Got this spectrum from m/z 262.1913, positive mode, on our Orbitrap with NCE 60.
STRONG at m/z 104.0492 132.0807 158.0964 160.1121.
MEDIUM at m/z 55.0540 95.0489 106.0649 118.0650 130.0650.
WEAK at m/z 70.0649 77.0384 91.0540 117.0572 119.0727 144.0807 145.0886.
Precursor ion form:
[M+H]+
Formula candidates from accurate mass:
C15H23N3O (-0.3 ppm), C12H24FN3O2 (-4.7 ppm)
Formula:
C15H23N3O
Assign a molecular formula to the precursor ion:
C15H24N3O+
Peaks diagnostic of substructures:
77.0384 = phenyl
Double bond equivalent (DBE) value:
6
Deduced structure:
C(=O)(NCC)N(C)C1CCCN(c2ccccc2)C1
